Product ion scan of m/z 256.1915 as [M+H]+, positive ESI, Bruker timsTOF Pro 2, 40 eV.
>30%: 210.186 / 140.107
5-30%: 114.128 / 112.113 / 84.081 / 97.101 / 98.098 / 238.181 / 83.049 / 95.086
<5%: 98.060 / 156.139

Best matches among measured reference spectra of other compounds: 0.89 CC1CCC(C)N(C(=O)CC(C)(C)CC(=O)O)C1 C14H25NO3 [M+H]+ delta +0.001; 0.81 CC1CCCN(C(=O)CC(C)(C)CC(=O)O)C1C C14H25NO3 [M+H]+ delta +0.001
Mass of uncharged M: 255.1834
Which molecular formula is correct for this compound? C14H25NO3
What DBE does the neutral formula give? 3
Structure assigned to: 5-(3-ethylpiperidin-1-yl)-3,3-dimethyl-5-oxopentanoic acid
Please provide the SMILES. CCC1CCCN(C(=O)CC(C)(C)CC(=O)O)C1
